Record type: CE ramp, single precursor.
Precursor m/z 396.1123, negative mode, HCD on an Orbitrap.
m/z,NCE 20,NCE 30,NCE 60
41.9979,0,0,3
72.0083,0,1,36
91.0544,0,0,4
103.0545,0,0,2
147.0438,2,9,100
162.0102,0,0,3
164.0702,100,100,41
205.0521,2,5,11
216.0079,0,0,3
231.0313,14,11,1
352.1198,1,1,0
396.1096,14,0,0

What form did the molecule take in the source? [M-H]-. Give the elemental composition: C21H20ClN3O3. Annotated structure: Cc1[nH]nc(-c2ccc(Cl)cc2)c1CC(=O)NC(Cc1ccccc1)C(=O)O.
